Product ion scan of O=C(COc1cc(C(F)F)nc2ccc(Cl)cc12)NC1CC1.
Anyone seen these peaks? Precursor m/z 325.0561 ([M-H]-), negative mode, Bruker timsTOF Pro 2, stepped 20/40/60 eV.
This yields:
strong (>30%): 228.0029
medium (5-30%): 159.9928 187.9912
weak (<5%): 159.9972 208.0025
Ion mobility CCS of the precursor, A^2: 183.2
